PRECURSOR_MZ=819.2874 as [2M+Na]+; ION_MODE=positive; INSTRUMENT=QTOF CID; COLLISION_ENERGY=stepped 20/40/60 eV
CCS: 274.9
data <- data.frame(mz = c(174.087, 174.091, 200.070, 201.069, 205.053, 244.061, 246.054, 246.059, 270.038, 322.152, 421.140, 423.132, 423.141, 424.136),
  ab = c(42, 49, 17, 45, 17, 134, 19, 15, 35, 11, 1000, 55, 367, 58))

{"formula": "C21H23ClN4O2", "fragments": "421.140 C21H23ClN4NaO2+", "name": "1-[(4-chlorophenyl)(1-methyl-1H-imidazol-2-yl)methyl]-3-{[2-(methoxymethyl)phenyl]methyl}urea", "smiles": "COCc1ccccc1CNC(=O)NC(c1ccc(Cl)cc1)c1nccn1C"}
